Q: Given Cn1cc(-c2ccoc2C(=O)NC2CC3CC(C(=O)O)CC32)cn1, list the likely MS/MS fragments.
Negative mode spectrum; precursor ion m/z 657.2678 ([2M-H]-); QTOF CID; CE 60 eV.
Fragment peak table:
328.130: 1000
310.119: 27
297.088: 39
253.099: 32
180.066: 696
162.055: 22
147.057: 284
120.045: 216
Ion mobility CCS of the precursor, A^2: 247.2
